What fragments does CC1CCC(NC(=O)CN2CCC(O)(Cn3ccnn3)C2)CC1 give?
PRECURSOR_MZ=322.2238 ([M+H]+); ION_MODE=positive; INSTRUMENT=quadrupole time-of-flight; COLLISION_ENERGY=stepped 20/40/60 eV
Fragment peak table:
**> 30 %** 112.0760 [C6H10NO+]	153.1025 [C8H13N2O+]	181.1087 [C8H13N4O+]	322.2242 [C16H28N5O2+]
**5–30 %** 82.0653 [C5H8N+]	96.0809 [C6H10N+]	98.0603 [C5H8NO+]	235.1808 [C14H23N2O+]
**≤ 5 %** 70.0653 [C4H8N+]	84.0447 [C4H6NO+]	94.0653 [C6H8N+]	95.0728 [C6H9N+]	126.1279 [C8H16N+]	163.0982 [C8H11N4+]	253.1917 [C14H25N2O2+]
